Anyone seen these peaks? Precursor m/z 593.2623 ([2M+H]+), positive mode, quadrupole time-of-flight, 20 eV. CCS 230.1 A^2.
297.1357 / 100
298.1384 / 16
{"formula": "C16H16N4O2", "precursor_ion": "C32H33N8O4+"}
